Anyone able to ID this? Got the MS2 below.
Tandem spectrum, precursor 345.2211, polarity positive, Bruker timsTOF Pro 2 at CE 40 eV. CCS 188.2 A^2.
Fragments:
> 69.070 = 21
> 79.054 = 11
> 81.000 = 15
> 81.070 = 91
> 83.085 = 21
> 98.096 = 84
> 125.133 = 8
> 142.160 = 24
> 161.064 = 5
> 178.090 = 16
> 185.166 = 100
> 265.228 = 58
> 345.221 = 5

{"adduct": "[M+H]+", "formula": "C17H32N2O3S", "smiles": "CCC1CCCC(CNC(=O)NC2CCCC(S(C)(=O)=O)C2)C1"}
